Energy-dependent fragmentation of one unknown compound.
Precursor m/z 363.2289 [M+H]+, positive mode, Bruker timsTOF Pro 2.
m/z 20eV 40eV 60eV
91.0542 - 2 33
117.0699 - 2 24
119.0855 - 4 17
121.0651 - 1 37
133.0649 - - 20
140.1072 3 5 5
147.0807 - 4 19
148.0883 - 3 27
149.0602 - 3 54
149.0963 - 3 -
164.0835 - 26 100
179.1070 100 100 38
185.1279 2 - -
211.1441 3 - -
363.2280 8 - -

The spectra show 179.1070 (C11H15O2+) as the strongest signal at low energy, with 164.0835 (C10H12O2+) taking its place at high energy.
{"fragments": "179.1070 C11H15O2+, 164.0835 C10H12O2+, 149.0602 C9H9O2+, 148.0883 C10H12O+, 147.0807 C10H11O+, 133.0649 C9H9O+, 121.0651 C8H9O+, 119.0855 C9H11+", "formula": "C20H30N2O4", "name": "N-[1-(4,5-dimethoxy-2-methylphenyl)ethyl]-2-{5-oxa-8-azaspiro[3.5]nonan-8-yl}acetamide", "smiles": "COc1cc(C)c(C(C)NC(=O)CN2CCOC3(CCC3)C2)cc1OC"}
